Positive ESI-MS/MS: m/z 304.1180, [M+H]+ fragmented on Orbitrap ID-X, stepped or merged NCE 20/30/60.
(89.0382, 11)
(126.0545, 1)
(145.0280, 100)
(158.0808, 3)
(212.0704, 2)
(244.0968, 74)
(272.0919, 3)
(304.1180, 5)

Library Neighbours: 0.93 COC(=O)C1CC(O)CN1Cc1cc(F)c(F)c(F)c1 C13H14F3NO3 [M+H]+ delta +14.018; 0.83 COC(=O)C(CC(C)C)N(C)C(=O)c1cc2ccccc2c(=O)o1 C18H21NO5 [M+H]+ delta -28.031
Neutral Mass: 303.1107
Candidate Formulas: C16H17NO5 (+0.2 ppm), C8H19ClFN5O4 (-0.8 ppm), C9H23ClN3O4P (-2.5 ppm); 19 CHNOPSFCl formulas within 5 ppm
Formula: C16H17NO5
Fragments: 244.0968 C14H14NO3+; 145.0280 C9H5O2+; 89.0382 C7H5+
Groups: ester; amide; methoxy; benzene ring; pyrrolidine; furan
Smiles: COC(=O)C1CC(OC)CN1C(=O)c1cc2ccccc2o1
